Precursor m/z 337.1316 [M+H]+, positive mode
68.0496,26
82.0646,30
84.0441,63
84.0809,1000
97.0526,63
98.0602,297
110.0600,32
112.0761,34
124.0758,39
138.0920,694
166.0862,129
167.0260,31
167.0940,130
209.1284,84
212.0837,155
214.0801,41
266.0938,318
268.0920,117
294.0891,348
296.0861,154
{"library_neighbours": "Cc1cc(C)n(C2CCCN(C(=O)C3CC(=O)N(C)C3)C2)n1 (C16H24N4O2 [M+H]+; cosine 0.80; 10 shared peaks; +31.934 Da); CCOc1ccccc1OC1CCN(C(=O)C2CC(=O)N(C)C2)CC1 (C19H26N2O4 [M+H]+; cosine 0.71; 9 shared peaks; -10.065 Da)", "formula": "C17H21ClN2O3", "precursor_ion": "C17H22ClN2O3+", "fragments": "294.0891 C15H17ClNO3+, 138.0920 C8H12NO+, 84.0809 C5H10N+", "smiles": "CN1CC(C(=O)N2CCC(Oc3ccccc3Cl)CC2)CC1=O", "name": "4-[4-(2-chlorophenoxy)piperidine-1-carbonyl]-1-methylpyrrolidin-2-one", "instrument": "Bruker timsTOF Pro 2", "collision_energy": "40 eV", "ccs": "179.7"}
